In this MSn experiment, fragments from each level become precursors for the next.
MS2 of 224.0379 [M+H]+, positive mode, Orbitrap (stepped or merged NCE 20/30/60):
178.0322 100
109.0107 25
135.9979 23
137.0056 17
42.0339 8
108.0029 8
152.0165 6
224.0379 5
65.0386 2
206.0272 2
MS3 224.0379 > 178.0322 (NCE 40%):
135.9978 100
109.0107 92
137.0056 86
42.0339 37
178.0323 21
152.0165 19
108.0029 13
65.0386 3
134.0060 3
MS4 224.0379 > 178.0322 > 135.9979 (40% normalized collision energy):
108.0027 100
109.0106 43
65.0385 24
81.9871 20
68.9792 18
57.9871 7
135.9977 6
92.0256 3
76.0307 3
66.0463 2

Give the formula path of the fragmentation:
C10H10NO3S+ -(CH2O2)-> C9H8NOS+ -(C2H4N)-> C7H4OS+
Q: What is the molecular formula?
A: C10H9NO3S
Q: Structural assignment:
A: CC(C(=O)O)n1sc2ccccc2c1=O
